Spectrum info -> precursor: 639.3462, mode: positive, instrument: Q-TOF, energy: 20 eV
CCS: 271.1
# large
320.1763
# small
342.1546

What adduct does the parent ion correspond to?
[2M+H]+
Formula:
C20H21N3O
MS2 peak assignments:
320.1763 C20H22N3O+
Sum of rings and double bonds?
12
